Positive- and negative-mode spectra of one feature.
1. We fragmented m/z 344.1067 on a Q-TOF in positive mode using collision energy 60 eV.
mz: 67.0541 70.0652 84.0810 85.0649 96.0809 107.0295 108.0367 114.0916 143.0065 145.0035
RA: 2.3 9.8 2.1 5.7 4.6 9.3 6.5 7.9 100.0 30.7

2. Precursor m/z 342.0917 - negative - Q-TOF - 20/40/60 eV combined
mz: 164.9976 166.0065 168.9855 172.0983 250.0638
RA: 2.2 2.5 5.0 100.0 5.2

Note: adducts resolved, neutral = 343.0994 from 344.1067 as [M+H]+, 343.0990 from 342.0917 as [M-H]-.
Question: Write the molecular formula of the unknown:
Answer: C16H19ClFNO4
Question: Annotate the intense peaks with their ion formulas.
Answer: from the [M+H]+ precursor, 143.0065 C7H5ClF+, 114.0916 C6H12NO+, 108.0367 C7H5F+, 107.0295 C7H4F+, 70.0652 C4H8N+
Question: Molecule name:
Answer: 3-[2-(2-chloro-6-fluorophenyl)-N-[(oxolan-2-yl)methyl]acetamido]propanoic acid
Question: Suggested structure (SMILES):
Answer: O=C(O)CCN(CC1CCCO1)C(=O)Cc1c(F)cccc1Cl
